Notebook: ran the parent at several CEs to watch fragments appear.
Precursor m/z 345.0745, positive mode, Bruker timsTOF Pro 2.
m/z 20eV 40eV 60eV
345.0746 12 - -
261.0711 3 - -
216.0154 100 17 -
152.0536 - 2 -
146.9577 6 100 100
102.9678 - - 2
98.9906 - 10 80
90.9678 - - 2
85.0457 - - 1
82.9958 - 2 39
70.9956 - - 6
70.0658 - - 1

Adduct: [M+H]+
Formula: C14H17FN2O3S2
Smiles: O=C(C1CCCN1S(=O)(=O)c1cccs1)N1CCC=C(F)C1
Name: 5-fluoro-1-[1-(thiophene-2-sulfonyl)pyrrolidine-2-carbonyl]-1,2,3,6-tetrahydropyridine
